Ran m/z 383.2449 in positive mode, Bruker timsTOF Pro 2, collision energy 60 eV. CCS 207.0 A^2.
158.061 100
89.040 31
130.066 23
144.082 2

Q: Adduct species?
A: [M+H]+
Q: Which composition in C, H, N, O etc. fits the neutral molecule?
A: C22H30N4O2
Q: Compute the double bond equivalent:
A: 10
Q: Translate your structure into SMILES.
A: CC1CCCCN1C(=O)CN1CCN(C(=O)c2cc3ccccc3n2C)CC1
